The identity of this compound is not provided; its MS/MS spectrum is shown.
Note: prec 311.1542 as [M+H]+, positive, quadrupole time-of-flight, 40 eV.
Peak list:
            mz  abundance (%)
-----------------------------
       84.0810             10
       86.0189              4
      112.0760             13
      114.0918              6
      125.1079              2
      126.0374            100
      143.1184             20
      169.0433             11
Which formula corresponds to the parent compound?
C14H22N4O2S
Top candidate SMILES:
C1C(C(=O)NC)CCCN1C(=O)NCc1nc(C)c(C)s1
